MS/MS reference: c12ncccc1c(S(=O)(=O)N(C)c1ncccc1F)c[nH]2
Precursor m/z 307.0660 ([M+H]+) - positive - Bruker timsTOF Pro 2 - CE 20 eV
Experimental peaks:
m/z | intensità
118.0533 | 123
126.0595 | 51
127.0672 | 720
133.0404 | 48
181.0075 | 389
243.1050 | 108
307.0668 | 999
